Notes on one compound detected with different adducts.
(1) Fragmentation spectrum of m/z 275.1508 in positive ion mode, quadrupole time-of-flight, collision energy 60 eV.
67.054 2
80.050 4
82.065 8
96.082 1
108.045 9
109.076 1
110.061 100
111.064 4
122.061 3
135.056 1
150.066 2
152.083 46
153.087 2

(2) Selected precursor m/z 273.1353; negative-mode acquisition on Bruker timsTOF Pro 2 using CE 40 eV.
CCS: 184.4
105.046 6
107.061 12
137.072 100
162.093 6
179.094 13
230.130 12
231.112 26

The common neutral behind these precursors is 274.1435 from 275.1508 as [M+H]+; 274.1426 from 273.1353 as [M-H]-.
FORMULA	C14H18N4O2
FRAGMENTS	from the [M-H]- precursor, 230.130 C13H16N3O-; 179.094 C8H11N4O-; 162.093 C10H12NO-; 137.072 C7H9N2O-; 107.061 C6H7N2-
SMILES	Nc1nc(O)cc(C2CCN(C(=O)C3CC=CC3)C2)n1
